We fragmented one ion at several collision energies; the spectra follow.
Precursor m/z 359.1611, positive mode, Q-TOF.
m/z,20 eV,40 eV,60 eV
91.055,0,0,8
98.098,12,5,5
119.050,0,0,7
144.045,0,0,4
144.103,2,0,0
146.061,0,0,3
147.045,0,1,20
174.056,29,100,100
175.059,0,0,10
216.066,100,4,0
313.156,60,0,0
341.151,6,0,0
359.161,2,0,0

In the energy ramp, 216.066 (C12H10NO3+) starts as the base peak and 174.056 (C10H8NO2+) ends as it.
adduct	[M+H]+
fragments	313.156 C18H21N2O3+, 216.066 C12H10NO3+, 174.056 C10H8NO2+, 147.045 C9H7O2+, 98.098 C6H12N+
formula	C19H22N2O5
smiles	Cc1ccc2c(c1)C(=O)N(CCC(=O)NC1(C(=O)O)CCCCC1)C2=O
name	1-[3-(5-methyl-1,3-dioxo-2,3-dihydro-1H-isoindol-2-yl)propanamido]cyclohexane-1-carboxylic acid
